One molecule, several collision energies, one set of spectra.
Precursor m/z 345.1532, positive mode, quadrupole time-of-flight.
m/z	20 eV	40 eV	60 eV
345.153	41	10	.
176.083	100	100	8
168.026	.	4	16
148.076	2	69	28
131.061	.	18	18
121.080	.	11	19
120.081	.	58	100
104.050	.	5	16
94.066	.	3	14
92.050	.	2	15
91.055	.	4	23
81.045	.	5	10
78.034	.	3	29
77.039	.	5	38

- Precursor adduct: [M+H]+
- Composition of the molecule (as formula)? C18H18F2N4O
- Candidate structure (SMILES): O=C(c1ccc(N2CCCC2)nn1)N1CCCc2cc(F)c(F)cc21
